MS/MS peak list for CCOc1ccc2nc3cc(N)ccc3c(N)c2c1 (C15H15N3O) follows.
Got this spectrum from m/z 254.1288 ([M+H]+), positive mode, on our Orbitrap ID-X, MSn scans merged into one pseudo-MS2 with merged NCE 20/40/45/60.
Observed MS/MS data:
strong (>30%): 254.129 226.098 197.095
medium (5-30%): 225.090 209.071 198.103 196.087 182.084 181.076 179.061 171.092 169.076 154.065
weak (<5%): 199.087 182.060 180.068 170.060 153.057 93.057 79.042
